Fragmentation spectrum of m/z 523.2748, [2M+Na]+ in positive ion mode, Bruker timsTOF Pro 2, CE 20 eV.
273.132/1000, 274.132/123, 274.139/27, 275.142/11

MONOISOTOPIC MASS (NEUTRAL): 250.1430. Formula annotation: C12H18N4O2.
